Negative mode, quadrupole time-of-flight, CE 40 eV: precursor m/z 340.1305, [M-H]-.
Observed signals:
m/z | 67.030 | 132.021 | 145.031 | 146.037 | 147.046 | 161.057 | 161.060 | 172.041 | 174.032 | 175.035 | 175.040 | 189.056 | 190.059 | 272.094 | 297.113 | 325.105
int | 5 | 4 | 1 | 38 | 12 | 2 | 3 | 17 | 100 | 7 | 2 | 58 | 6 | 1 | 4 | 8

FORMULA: C18H19N3O4
SMILES: COc1ccc2c(CC(=O)NCCCn3ccnc3)cc(=O)oc2c1
NAME: N-[3-(1H-imidazol-1-yl)propyl]-2-(7-methoxy-2-oxo-2H-chromen-4-yl)acetamide
